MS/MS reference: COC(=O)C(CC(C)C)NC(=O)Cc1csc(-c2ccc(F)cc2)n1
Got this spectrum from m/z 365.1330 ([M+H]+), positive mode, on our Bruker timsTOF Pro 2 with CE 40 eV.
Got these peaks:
70.9951 <8%> 86.0966 <27%>(C5H12N+) 122.0407 <4%> 192.0285 <100%>(C10H7FNS+) 194.0279 <6%>
220.0233 <21%>(C11H7FNOS+)
CCS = 190.3
